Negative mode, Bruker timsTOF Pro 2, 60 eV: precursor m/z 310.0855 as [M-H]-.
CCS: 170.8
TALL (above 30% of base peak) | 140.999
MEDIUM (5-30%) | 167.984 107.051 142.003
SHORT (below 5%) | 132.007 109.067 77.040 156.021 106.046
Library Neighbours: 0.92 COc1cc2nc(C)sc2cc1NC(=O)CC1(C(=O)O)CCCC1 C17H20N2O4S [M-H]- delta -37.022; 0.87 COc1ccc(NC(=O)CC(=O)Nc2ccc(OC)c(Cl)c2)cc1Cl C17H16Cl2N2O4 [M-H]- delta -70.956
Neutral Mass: 311.0924
Candidate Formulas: C15H18ClNO4 (+1.1 ppm), C11H19FNO6P (-2.0 ppm), C13H17N3O4S (-3.9 ppm), C8H14F5N3O4 (+7.5 ppm); 51 CHNOPSFCl formulas within 10 ppm
Formula: C15H18ClNO4
Fragments: 167.984 C7H3ClNO2-; 132.007 C7H2NO2-; 107.051 C7H7O-
Rdbe: 7
Groups: carboxylic acid, amide, methoxy, benzene ring, aryl chloride
Smiles: COc1ccc(Cl)cc1NC(=O)CC1(C(=O)O)CCCC1
Name: 1-{[(5-chloro-2-methoxyphenyl)carbamoyl]methyl}cyclopentane-1-carboxylic acid
